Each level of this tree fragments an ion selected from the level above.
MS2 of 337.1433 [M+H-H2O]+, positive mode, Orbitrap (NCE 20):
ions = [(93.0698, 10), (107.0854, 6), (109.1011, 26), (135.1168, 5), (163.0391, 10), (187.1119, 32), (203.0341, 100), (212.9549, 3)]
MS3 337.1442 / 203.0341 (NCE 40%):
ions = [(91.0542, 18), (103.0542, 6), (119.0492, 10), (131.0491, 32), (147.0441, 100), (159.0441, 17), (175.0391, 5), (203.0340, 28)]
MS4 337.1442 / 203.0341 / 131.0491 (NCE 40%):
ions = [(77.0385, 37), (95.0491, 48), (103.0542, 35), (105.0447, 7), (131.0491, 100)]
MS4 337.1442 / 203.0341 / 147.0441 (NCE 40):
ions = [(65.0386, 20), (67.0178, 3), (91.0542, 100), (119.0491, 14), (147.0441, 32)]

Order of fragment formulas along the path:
C21H21O4+, minus C10H14 gives C11H7O4+, minus C2O2 gives C9H7O2+
formula: C21H22O5
name: Notopterol
smiles: c1cc2c(OCC=C(C)CC(O)C=C(C)C)c3ccoc3cc2oc1=O
main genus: Hansenia
